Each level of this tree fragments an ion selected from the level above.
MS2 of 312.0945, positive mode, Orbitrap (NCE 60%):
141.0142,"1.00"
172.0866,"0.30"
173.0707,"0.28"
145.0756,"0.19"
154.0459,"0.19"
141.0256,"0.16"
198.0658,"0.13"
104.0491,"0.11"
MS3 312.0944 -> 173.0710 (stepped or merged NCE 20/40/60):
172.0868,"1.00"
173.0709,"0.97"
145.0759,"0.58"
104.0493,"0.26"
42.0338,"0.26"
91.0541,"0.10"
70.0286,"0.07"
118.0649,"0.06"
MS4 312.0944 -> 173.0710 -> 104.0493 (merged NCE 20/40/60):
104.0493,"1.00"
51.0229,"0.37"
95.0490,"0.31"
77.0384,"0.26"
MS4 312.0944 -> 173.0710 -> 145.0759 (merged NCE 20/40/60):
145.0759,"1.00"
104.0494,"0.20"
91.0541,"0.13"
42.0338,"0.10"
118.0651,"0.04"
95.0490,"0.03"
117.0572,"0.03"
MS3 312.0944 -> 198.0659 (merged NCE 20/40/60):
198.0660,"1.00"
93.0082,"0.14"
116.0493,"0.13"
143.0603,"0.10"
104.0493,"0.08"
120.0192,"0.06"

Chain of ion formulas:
C17H12F2N3O+ -(C6H4F2)-> C11H8N3O+
- Precursor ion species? [M+H]+
- Suggest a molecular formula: C17H11F2N3O
- Putative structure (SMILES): O=C(Nc1cnc(-c2ccccc2)nc1)c1ccc(F)c(F)c1
